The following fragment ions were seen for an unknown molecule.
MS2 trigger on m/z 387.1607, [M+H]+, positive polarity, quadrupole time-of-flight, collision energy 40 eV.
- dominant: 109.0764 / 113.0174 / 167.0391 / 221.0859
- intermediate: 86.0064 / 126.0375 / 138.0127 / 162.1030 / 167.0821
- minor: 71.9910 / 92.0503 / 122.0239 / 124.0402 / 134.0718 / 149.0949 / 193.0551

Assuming [M+H]+, subtracting the adduct gives 387.1607 - 1.0073 = 386.1534 Da for the neutral.
The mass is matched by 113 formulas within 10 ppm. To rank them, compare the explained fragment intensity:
C15H23FN6O3S -0.6 ppm, 100%
C16H27N4O3PS -1.9 ppm, 100%
C18H22N6O2S +2.4 ppm, 100%
Rather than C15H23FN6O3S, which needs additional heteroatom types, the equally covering C18H22N6O2S is selected (+2.4 ppm, RDBE 11).
Explained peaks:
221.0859 C10H13N4S+, loss of C8H10N2O2
193.0551 C8H9N4S+, loss of C10H14N2O2
167.0821 C8H11N2O2+, loss of C10H12N4S
167.0391 C6H7N4S+, loss of C12H16N2O2
138.0127 C5H4N3S+, loss of C13H19N3O2
124.0402 C6H6NO2+, loss of C12H17N5S
109.0764 C6H9N2+, loss of C12H14N4O2S
92.0503 C6H6N+, loss of C12H17N5O2S
Product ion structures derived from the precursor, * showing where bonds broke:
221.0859 *C1CCN(c2nn3cc(C)nc3s2)CC1
167.0821 *Oc1ccc(C(=O)N(C)C)cn1
138.0127 *c1nn2cc(C)nc2s1
124.0402 *Oc1ccc(C(*)=O)cn1
Pretty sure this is N,N-dimethyl-6-[(1-{6-methylimidazo[2,1-b][1,3,4]thiadiazol-2-yl}piperidin-4-yl)oxy]pyridine-3-carboxamide, C18H22N6O2S, SMILES Cc1cn2nc(N3CCC(Oc4ccc(C(=O)N(C)C)cn4)CC3)sc2n1.
